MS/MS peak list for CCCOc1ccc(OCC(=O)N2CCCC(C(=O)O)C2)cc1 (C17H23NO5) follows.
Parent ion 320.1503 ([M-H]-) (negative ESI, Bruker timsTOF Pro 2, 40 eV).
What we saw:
(107.037;3)
(108.022;100) <C6H4O2->
(120.046;39) <C7H6NO->
(128.072;18) <C6H10NO2->
(151.076;8) <C9H11O2->
(165.043;3) <C8H7NO3->
(175.100;11) <C11H13NO->
Collision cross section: 185.2
